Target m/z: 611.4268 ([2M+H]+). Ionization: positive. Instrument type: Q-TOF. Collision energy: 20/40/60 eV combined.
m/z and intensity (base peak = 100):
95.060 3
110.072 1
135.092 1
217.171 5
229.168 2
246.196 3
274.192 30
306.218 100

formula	C17H27N3O2
smiles	COC(C(=O)NCC1CC1C1CCCCC1)c1cnn(C)c1
name	N-{[(1R,2S)-2-cyclohexylcyclopropyl]methyl}-2-methoxy-2-(1-methyl-1H-pyrazol-4-yl)acetamide
